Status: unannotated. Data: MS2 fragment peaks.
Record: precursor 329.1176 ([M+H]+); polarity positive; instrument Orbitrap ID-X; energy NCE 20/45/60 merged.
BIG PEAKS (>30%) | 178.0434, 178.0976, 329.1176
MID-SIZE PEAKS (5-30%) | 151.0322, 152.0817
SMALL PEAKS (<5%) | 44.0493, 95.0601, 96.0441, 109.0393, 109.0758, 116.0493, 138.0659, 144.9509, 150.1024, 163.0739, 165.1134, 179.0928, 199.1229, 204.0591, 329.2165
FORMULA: C15H16N6OS
SMILES: N1(c2nccc(OC)n2)CCN(c2ncnc3ccsc23)CC1
NAME: 4-methoxy-2-(4-{thieno[3,2-d]pyrimidin-4-yl}piperazin-1-yl)pyrimidine
